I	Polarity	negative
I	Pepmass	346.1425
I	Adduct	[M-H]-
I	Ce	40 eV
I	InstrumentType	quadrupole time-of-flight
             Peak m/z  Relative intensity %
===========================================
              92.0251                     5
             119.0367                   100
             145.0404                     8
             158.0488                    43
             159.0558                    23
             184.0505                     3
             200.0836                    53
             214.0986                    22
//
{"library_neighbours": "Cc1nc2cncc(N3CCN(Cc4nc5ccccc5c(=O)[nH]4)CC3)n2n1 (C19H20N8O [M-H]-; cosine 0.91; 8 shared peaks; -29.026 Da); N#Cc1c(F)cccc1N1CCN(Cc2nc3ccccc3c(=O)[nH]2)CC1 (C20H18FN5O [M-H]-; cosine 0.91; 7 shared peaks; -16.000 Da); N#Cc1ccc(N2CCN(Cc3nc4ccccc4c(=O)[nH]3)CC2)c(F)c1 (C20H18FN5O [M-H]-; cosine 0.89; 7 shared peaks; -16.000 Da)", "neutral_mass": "347.1495", "formula": "C18H17N7O", "fragments": "214.0986 C12H12N3O-; 200.0836 C11H10N3O-; 184.0505 C10H6N3O-; 159.0558 C9H7N2O-; 158.0488 C7H4N5-; 145.0404 C8H5N2O-; 119.0367 C5H3N4-; 92.0251 C4H2N3-", "smiles": "N#Cc1nccnc1N1CCN(Cc2nc3ccccc3c(=O)[nH]2)CC1"}
